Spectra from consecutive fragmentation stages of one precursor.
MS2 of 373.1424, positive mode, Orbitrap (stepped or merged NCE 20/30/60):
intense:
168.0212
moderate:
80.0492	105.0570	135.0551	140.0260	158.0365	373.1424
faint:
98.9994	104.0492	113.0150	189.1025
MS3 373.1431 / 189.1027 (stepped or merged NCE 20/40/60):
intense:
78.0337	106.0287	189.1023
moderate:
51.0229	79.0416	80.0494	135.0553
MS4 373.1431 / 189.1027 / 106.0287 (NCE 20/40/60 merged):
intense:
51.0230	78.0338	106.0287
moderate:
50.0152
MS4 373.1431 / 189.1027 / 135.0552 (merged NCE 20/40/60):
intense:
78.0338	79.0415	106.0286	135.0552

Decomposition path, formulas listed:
C19H22ClN4O2+, minus C8H9ClN2O gives C11H13N2O+, minus C5H9N gives C6H4NO+
C19H22ClN4O2+, minus C8H9ClN2O gives C11H13N2O+, minus C4H6 gives C7H7N2O+
1. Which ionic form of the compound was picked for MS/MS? [M+H]+
2. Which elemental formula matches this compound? C19H21ClN4O2
3. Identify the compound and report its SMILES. CNc1ccc(Cl)c(C(=O)NC2CCN(C(=O)c3ccncc3)CC2)c1
